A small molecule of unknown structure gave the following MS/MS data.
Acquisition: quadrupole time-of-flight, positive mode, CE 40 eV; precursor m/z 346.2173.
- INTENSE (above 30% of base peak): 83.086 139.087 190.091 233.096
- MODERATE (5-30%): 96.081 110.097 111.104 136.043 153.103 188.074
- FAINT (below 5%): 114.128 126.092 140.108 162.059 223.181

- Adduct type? [M+H]+
- What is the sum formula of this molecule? C16H31N3O3S
- 2D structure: CN(CC1CCCC1)C(=O)NC1CCN(CCS(C)(=O)=O)CC1
